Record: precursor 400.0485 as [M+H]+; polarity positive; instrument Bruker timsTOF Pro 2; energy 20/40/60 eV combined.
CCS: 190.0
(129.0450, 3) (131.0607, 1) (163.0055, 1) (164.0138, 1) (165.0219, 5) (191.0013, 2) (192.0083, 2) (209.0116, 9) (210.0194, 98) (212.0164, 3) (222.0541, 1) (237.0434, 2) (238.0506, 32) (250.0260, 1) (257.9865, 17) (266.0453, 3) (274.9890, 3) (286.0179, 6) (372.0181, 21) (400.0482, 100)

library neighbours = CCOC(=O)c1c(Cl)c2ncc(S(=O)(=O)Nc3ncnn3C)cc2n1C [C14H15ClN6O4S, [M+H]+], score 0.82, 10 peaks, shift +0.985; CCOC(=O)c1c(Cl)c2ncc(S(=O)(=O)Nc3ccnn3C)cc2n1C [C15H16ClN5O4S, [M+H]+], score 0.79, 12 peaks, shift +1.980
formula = C14H14ClN5O5S
fragments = 372.0181 C12H11ClN5O5S+; 274.9890 C9H8ClN2O4S+; 209.0116 C9H6ClN2O2+
smiles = CCOC(=O)c1c(Cl)c2ncc(S(=O)(=O)Nc3noc(C)n3)cc2n1C
